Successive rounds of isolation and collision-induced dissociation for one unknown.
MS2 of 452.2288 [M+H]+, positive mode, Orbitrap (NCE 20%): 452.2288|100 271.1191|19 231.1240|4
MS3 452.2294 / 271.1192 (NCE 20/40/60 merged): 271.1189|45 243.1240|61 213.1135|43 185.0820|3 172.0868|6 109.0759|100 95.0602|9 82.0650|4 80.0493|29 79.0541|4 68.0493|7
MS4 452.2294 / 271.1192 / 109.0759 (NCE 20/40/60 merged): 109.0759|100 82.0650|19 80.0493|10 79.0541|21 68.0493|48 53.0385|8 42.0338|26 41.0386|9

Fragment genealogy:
C24H30N5O4+, minus C10H15NO2 gives C14H15N4O2+, minus C8H6N2O2 gives C6H9N2+
{"formula": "C24H29N5O4", "smiles": "n1c(C)cc(C)n1-c1nc2c(c(=O)n1CC(=O)NCCc1ccc(OC)c(OC)c1)CCC2"}
